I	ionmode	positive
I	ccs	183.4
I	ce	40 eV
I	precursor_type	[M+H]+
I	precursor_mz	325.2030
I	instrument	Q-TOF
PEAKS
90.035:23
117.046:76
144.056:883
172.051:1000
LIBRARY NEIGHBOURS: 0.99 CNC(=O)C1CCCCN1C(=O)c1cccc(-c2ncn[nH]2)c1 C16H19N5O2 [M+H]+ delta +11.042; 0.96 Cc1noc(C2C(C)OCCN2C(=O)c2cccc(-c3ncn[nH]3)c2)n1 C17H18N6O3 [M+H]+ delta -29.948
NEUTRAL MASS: 324.1950
FORMULA: C19H24N4O
GROUPS: amide, benzene ring
SMILES: O=C(c1cccc(-c2ncn[nH]2)c1)N(CC1CCCCC1)C1CC1
NAME: N-(cyclohexylmethyl)-N-cyclopropyl-3-(1H-1,2,4-triazol-5-yl)benzamide
